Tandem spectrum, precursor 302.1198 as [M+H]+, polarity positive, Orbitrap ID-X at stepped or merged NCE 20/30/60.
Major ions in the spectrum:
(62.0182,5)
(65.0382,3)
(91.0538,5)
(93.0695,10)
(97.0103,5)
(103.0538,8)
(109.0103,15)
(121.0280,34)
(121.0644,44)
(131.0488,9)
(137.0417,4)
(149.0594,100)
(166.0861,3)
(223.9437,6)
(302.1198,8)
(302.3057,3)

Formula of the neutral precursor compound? C17H19NO2S. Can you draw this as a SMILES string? CCOc1ccccc1C(=O)NCC1(c2cccs2)CC1.
